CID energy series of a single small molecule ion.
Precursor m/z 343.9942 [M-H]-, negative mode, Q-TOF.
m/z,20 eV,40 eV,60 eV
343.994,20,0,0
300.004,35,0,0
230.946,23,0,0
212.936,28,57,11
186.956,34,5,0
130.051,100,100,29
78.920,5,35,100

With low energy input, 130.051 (C5H8NO3-) is the prominent product ion; with high energy input, 78.920 (Br-) is.
Formula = C13H13BrFNO4
Smiles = O=C(O)C1COCCN1C(=O)Cc1ccc(F)c(Br)c1
